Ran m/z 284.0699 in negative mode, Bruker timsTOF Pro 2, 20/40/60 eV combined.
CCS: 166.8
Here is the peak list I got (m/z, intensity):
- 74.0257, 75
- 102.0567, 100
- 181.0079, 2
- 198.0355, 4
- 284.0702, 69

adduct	[M-H]-
neutral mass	285.0768
candidate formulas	C13H16ClNO4 (+1.4 ppm), C12H16NO5P (+2.0 ppm), C11H18ClF2NOS (+2.1 ppm), C15H7N7 (+3.1 ppm); 35 CHNOPSFCl formulas within 10 ppm
formula	C13H16ClNO4
fragments	198.0355 C9H9ClNO2-, 102.0567 C4H8NO2-, 74.0257 C2H4NO2-
smiles	CCOCC(=O)NC(CC(=O)O)c1ccccc1Cl
